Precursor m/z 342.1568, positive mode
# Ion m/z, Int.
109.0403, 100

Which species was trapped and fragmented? [M+H]+
Formula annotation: C17H19N5O3
Can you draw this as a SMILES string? o1nc(-c2cccc(NC(=O)c3cc(C)n(C(C)(C)C)n3)c2)[nH]c1=O
Instrument: Bruker timsTOF Pro 2
Which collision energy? 40 eV
Collision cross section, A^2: 190.8
